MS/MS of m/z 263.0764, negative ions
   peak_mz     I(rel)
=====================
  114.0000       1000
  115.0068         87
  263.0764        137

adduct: [M-H]-
formula: C12H13FN4S
smiles: c1(N)nnc(SC2CCCc3ccc(F)cc32)[nH]1
instrument: Bruker timsTOF Pro 2
collision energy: 20 eV
ccs: 185.2
